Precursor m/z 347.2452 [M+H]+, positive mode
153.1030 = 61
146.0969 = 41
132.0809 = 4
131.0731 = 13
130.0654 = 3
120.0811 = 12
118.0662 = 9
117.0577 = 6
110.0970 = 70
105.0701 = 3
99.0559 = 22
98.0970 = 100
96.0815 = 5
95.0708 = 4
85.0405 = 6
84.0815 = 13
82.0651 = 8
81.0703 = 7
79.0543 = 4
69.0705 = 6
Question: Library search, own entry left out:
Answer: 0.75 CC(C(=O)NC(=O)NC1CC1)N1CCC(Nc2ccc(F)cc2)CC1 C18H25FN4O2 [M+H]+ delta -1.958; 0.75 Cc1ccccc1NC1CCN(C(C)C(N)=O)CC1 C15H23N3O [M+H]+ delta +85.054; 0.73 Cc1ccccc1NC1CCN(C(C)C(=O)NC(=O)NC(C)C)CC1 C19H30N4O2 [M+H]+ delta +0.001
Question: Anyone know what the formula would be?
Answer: C19H30N4O2
Question: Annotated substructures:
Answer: amide; imide; tertiary amine; aniline nitrogen; urea; benzene ring; piperidine
Question: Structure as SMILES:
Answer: CC(C(=O)NC(=O)NC(C)(C)C)N1CCC(Nc2ccccc2)CC1
Question: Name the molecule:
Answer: 3-tert-butyl-1-{2-[4-(phenylamino)piperidin-1-yl]propanoyl}urea
Question: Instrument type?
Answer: Bruker timsTOF Pro 2
Question: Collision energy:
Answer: 60 eV
Question: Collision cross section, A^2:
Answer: 193.9
